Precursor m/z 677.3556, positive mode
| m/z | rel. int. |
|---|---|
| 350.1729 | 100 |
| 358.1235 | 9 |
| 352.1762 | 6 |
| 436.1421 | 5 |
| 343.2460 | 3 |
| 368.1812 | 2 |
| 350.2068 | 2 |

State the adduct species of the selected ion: [2M+Na]+
Molecule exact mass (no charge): 327.1834
Suggest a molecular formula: C20H25NO3
MS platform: Bruker timsTOF Pro 2
Collision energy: 40 eV
Collision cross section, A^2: 251.3
